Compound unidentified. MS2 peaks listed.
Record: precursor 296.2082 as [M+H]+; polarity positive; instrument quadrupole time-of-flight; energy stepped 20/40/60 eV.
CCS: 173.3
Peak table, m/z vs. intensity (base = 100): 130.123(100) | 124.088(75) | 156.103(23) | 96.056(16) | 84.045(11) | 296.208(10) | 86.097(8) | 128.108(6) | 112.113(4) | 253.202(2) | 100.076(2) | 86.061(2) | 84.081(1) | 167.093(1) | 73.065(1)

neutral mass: 295.2008
precursor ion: C14H26N5O2+
fragments: 156.103 C8H14NO2+; 130.123 C7H16NO+; 128.108 C7H14NO+; 124.088 C6H10N3+; 112.113 C7H14N+; 96.056 C4H6N3+; 86.097 C5H12N+; 84.045 C4H6NO+
formula: C14H25N5O2
rdbe: 5
groups: urea
smiles: CCC1CN(C(=O)NCc2nn(CC)nc2C)CCCO1
